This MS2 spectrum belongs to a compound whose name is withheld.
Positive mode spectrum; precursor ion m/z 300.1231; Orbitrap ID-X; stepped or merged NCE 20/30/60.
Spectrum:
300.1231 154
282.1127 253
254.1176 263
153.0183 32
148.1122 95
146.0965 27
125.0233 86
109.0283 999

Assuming [M+H]+, what neutral mass results? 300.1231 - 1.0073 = 299.1158 Da.
We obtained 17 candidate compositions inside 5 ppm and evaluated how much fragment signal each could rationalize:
C17H17NO4 +0.2 ppm, 100%
C10H17N7O2S -2.1 ppm, 78%
C14H18FNO5 -3.6 ppm, 71%
The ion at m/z 125.0233 discriminates the candidates: C17H17NO4 gives C6H5O3+, while C10H17N7O2S offers no subformula.
Selected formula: C17H17NO4 (error +0.2 ppm, RDBE 10).
Here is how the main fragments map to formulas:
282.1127 C17H16NO3+, loss of water (H2O)
254.1176 C16H16NO2+, loss of formic acid (or H2O + CO) (CH2O2)
153.0183 C7H5O4+, loss of C10H13N
148.1122 C10H14N+, loss of C7H4O4
125.0233 C6H5O3+, loss of C11H13NO
109.0283 C6H5O2+, loss of C11H13NO2
Parts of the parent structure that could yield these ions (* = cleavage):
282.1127 *C(=O)Cc1occc1C(=O)N1CCc2ccccc2CC1
254.1176 *Cc1occc1C(=O)N1CCc2ccccc2CC1
153.0183 *C(=O)c1ccoc1CC(=O)O
148.1122 *N1CCc2ccccc2CC1
With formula C17H17NO4, the structure that explains the spectrum is O=C(O)Cc1occc1C(=O)N1CCc2ccccc2CC1.
